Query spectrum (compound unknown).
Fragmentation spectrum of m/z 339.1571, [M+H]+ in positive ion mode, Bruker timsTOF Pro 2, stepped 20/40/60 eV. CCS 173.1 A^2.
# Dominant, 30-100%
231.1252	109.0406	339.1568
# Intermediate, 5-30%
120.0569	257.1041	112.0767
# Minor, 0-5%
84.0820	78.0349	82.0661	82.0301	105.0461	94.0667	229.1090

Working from [M+H]+: M = 339.1571 - 1.0073 = 338.1498 Da.
56 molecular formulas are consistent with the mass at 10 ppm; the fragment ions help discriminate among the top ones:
C9H20ClFN10O +1.2 ppm, 100%
C14H19FN6O3 -1.3 ppm, 100%
C17H18N6O2 +2.1 ppm, 100%
C17H26N2OS2 +3.5 ppm, 100%
C16H22N2O6 +6.0 ppm, 100%
Fragment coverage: C17H18N6O2 equals C16H22N2O6. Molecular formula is C17H18N6O2 (+2.1 ppm, RDBE 12).
Peak-by-peak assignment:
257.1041 C13H13N4O2+, loss of C4H6N2
231.1252 C12H15N4O+, loss of C5H4N2O
120.0569 C6H6N3+, loss of C11H13N3O2
112.0767 C6H10NO+, loss of C11H9N5O
109.0406 C5H5N2O+, loss of C12H14N4O
84.0820 C5H10N+, loss of C12H9N5O2; tetrahydropyridinium (piperidine type)
The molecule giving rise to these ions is n1c(-c2ccccn2)noc1C1CCN(C(=O)c2cn[nH]c2C)CC1 (C17H18N6O2).
